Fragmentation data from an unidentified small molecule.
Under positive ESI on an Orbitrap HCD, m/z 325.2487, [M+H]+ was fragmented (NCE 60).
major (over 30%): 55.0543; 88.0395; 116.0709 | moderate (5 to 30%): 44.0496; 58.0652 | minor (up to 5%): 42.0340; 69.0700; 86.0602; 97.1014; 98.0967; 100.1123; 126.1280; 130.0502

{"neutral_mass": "324.2413", "fragments": "116.0709 C5H10NO2+; 88.0395 C3H6NO2+; 58.0652 C3H8N+; 55.0543 C4H7+; 44.0496 C2H6N+", "formula": "C18H32N2O3", "groups": "amide; lactam", "smiles": "CC(C)CC1C(=O)NCCCN1C(=O)COC1CCC(C)CC1"}
